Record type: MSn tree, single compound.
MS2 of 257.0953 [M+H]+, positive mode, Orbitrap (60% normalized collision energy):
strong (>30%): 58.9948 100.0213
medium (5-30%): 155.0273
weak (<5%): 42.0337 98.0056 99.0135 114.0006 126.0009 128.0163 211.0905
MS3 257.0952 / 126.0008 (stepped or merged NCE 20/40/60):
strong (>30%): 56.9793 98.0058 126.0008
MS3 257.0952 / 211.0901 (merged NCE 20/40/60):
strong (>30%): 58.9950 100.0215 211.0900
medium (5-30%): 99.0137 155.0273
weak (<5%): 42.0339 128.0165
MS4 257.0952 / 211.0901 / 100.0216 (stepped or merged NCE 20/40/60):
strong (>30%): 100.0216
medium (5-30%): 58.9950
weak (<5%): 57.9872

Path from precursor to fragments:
C11H17N2O3S+, minus C6H13NO2 gives C5H4NOS+
C11H17N2O3S+, minus CH2O2 gives C10H15N2OS+, minus C6H9NO gives C4H6NS+
{"formula": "C11H16N2O3S", "smiles": "Cc1ncc(C(=O)NC(CC(C)C)C(=O)O)s1"}
